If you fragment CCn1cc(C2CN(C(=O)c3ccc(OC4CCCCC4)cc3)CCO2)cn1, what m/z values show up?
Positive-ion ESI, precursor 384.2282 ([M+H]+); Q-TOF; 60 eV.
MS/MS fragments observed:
187.0872|2.2,186.0793|2.3,185.0716|3.6,160.0764|2.6,159.0683|2.5,123.0557|9.4,121.0288|100.0,95.0245|13.1,93.0339|27.7
